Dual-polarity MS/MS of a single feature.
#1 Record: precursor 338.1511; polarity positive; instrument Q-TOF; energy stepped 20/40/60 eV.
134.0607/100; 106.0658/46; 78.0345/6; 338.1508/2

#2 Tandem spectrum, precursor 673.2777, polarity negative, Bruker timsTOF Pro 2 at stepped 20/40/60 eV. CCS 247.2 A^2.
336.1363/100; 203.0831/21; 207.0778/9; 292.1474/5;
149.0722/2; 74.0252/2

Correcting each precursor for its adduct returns 337.1438 from 338.1511 as [M+H]+, 337.1425 from 673.2777 as [2M-H]-.
Formula: C19H19N3O3
Fragments: from the [2M-H]- precursor, 336.1363 C19H18N3O3-, 292.1474 C18H18N3O-, 207.0778 C10H11N2O3-, 203.0831 C11H11N2O2-
Smiles: O=C(CCc1ccccn1)NC(Cc1c[nH]c2ccccc12)C(=O)O
